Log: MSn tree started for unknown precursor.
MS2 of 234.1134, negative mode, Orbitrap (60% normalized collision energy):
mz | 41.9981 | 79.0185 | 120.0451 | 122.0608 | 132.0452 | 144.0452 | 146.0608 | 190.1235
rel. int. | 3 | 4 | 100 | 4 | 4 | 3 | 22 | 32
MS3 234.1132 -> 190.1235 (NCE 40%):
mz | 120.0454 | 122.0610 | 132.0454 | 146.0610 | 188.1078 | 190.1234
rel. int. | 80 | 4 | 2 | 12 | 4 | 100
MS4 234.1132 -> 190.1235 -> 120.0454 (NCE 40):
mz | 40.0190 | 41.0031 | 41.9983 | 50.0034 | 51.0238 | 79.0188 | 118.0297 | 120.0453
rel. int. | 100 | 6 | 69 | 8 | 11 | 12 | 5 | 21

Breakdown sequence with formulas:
C13H16NO3- -(CO2)-> C12H16NO- -(C5H10)-> C7H6NO-
1. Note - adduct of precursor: [M-H]-
2. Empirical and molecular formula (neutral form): C13H17NO3
3. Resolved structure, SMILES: c1(=O)[nH]c2c(cc1C(=O)O)CC(C(C)C)CC2
